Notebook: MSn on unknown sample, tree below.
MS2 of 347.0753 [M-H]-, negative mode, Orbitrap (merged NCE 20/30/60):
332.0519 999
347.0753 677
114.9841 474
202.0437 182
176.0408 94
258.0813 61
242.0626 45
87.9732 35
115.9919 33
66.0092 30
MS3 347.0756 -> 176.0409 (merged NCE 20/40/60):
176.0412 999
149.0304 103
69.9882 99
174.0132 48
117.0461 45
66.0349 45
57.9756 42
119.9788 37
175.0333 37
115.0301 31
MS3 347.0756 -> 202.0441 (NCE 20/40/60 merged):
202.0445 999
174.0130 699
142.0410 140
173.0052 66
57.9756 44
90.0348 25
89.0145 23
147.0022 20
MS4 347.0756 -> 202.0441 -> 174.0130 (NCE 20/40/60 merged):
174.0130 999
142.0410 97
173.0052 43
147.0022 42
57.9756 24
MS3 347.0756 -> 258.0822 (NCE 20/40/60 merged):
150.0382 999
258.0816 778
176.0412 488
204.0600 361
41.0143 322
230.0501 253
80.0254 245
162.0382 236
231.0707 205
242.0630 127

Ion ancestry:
C14H15N6OS2- -(C5H7N4OS)-> C9H8N2S-
C14H15N6OS2- -(C4H7N3OS)-> C10H8N3S- -(C2H4)-> C8H4N3S-
Q: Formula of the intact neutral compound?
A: C14H16N6OS2
Q: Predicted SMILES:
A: C[S+]([O-])c1nncn1Cc1nc(N)c2c3c(sc2n1)CCCC3
